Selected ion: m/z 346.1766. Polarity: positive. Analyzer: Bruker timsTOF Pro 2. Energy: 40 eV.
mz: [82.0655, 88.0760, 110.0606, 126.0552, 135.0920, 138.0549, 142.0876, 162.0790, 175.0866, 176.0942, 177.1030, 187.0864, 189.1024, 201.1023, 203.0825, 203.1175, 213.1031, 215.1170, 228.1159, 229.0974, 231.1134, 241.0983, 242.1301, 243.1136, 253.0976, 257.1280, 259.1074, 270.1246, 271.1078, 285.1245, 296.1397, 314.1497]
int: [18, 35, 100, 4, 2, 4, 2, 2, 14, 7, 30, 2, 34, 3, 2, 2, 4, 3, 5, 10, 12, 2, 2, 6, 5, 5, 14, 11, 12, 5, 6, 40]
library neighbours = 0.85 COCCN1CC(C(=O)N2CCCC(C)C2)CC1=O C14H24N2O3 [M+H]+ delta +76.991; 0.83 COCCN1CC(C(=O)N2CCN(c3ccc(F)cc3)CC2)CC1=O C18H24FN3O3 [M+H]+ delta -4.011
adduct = [M+H]+
formula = C18H23N3O4
fragments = 314.1497 C17H20N3O3+, 189.1024 C11H13N2O+, 177.1030 C10H13N2O+, 110.0606 C6H8NO+, 88.0760 C4H10NO+
rdbe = 9
smiles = COCCN1CC(C(=O)Nc2ccc3c(c2)CCC(=O)N3C)CC1=O
name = 1-(2-methoxyethyl)-N-(1-methyl-2-oxo-1,2,3,4-tetrahydroquinolin-6-yl)-5-oxopyrrolidine-3-carboxamide
